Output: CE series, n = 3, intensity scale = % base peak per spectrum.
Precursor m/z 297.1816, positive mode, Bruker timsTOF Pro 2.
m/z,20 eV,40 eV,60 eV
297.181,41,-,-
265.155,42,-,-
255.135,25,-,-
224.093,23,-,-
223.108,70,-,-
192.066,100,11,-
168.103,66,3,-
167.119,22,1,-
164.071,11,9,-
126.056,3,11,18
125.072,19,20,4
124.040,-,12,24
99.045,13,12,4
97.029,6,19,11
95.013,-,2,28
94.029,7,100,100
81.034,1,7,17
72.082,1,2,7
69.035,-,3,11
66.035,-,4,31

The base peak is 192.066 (C10H10NO3+) when the collision energy is low and 94.029 (C5H4NO+) when it is high.
adduct: [M+H]+
formula: C15H24N2O4
smiles: COC(=O)C1(CNC(=O)C2(C(=O)N(C)C(C)C)CC2)CC1
name: methyl 1-[({1-[methyl(propan-2-yl)carbamoyl]cyclopropyl}formamido)methyl]cyclopropane-1-carboxylate
